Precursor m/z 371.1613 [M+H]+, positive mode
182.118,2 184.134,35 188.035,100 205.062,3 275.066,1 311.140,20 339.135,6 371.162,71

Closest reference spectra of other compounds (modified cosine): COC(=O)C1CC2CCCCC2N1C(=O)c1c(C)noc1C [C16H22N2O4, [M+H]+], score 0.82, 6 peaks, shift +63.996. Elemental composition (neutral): C20H22N2O5. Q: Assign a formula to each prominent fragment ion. 311.140 C18H19N2O3+; 188.035 C10H6NO3+; 184.134 C10H18NO2+. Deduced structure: COC(=O)C1CC2CCCCC2N1C(=O)c1ccc(-c2ccco2)[nH]c1=O. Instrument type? Bruker timsTOF Pro 2. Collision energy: 20 eV. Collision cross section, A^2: 187.9.
